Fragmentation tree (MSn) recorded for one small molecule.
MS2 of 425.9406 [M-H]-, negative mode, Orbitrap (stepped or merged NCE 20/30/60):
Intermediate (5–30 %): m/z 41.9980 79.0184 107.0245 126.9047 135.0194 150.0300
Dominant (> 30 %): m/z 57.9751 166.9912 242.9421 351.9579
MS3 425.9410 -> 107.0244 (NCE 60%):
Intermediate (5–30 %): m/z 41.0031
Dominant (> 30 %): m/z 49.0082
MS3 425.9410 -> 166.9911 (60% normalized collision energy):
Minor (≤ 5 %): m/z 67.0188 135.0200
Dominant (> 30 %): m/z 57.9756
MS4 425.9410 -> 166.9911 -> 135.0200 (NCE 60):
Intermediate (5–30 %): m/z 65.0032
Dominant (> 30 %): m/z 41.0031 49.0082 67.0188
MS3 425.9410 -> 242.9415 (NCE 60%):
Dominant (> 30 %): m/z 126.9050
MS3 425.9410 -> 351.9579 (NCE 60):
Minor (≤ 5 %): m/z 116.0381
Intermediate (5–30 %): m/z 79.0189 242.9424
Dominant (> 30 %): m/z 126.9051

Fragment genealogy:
C14H9IN3O3S- -(C9H6INO2S)-> C5H3N2O-
C14H9IN3O3S- -(C8H6INO)-> C6H3N2O2S- -(S)-> C6H3N2O2-
What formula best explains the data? C14H10IN3O3S
Which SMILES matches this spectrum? O=C(CSc1nnc(-c2ccco2)o1)Nc1ccc(I)cc1
Give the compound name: 2-{[5-(2-furyl)-1,3,4-oxadiazol-2-yl]sulfanyl}-N-(4-iodophenyl)acetamide
